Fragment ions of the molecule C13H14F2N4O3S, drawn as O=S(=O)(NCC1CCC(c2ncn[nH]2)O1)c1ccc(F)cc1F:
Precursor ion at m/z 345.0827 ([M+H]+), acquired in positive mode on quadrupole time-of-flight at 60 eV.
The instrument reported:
113.0204/100 [C6H3F2+]
129.0155/81
176.9823/34 [C6H3F2O2S+]
122.0723/27
108.0565/21
133.0643/18
101.0202/18
141.0269/17
CCS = 172.0
